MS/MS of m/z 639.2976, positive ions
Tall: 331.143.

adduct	[2M+Na]+
neutral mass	308.1536
formula	C16H21FN2O3
fragments	331.143 C16H21FN2NaO3+
instrument	Bruker timsTOF Pro 2
collision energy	20 eV
ccs	253.3
